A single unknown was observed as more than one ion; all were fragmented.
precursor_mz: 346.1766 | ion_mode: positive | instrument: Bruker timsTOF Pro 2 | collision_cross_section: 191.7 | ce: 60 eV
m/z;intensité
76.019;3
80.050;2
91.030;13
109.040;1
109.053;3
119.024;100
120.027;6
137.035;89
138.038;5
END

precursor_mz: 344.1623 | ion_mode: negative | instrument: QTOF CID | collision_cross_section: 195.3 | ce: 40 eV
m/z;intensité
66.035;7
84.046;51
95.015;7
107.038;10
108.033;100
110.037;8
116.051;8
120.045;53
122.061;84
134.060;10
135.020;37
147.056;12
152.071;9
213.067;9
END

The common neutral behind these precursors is 345.1693 from 346.1766 as [M+H]+; 345.1696 from 344.1623 as [M-H]-.
So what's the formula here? C18H23N3O4. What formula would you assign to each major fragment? from the [M+H]+ precursor, 137.035 C6H5N2O2+, 119.024 C6H3N2O+, 109.053 C6H7NO+, 91.030 C5H3N2+, 76.019 C5H2N+. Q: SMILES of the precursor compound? CC(C)COc1ccc(NC(=O)N2CCOC(c3ccco3)C2)cn1.
